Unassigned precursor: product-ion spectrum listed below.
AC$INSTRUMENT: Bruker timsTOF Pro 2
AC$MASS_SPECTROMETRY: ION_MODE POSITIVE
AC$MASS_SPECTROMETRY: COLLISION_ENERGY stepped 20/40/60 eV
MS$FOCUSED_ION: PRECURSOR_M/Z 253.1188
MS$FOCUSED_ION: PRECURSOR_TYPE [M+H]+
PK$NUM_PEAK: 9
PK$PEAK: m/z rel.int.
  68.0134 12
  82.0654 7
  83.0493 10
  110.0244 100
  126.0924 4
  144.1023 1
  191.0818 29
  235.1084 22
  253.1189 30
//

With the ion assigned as [M+H]+, the free molecule has mass 253.1188 - 1.0073 = 252.1115.
15 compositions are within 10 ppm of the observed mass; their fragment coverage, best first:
C12H16N2O4 +2.0 ppm, 100%
C7H17ClN6O2 +5.4 ppm, 40%
C10H13FN6O -7.8 ppm, 33%
Assigned: C12H16N2O4; ppm error +2.0; rings + double bonds 6.
Assign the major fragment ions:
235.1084 C12H15N2O3+, loss of water (H2O)
191.0818 C10H11N2O2+, loss of C2H6O2
126.0924 C7H12NO+, loss of C5H5NO3
110.0244 C5H4NO2+, loss of C7H13NO2
83.0493 C5H7O+, loss of C7H10N2O3
82.0654 C5H8N+, loss of C7H9NO4
68.0134 C3H2NO+, loss of C9H15NO3
Candidate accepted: o1cnc(C(=O)N2CCC(CC(=O)O)CC2)c1C, C12H16N2O4.
